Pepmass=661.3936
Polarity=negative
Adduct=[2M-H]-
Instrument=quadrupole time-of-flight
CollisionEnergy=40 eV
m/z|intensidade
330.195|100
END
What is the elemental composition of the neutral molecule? C17H25N5O2
